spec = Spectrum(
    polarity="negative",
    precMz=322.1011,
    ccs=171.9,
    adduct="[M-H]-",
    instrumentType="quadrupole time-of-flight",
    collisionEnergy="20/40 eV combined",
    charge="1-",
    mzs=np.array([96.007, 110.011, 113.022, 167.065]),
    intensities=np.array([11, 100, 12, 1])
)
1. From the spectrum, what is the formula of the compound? C15H15F2N3O3
2. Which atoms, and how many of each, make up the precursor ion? C15H14F2N3O3-
3. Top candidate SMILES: C(C(=O)N(C)C(C)c1ccc(F)c(F)c1)n1[nH]c(=O)ccc1=O
4. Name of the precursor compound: N-[1-(3,4-difluorophenyl)ethyl]-2-(3,6-dioxo-1,2,3,6-tetrahydropyridazin-1-yl)-N-methylacetamide
